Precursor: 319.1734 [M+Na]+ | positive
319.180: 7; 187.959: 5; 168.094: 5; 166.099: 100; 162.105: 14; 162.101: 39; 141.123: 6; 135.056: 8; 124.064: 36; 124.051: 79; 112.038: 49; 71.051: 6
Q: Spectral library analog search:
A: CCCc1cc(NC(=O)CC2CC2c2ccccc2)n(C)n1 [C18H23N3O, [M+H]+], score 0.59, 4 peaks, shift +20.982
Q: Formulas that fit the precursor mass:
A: C14H24N4O3 (-2.2 ppm), C14H29FO3S (+6.9 ppm), C10H28N6S2 (+8.4 ppm), C15H22F2N4 (+9.9 ppm); 14 CHNOPSFCl formulas within 10 ppm
Q: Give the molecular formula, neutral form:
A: C14H24N4O3
Q: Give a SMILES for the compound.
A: Cc1cc(NC(=O)NCCC(=O)OC(C)C)nn1C(C)C
Q: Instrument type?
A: Bruker timsTOF Pro 2
Q: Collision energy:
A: 40 eV
Q: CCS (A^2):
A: 183.3
